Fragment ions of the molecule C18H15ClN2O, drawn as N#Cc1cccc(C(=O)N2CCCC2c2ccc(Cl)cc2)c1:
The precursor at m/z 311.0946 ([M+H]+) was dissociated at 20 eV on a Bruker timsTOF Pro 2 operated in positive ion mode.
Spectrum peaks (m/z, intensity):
125.016 3, 129.071 6, 130.029 100, 130.078 4, 147.056 9, 159.056 17, 165.047 80, 199.087 18, 311.095 55
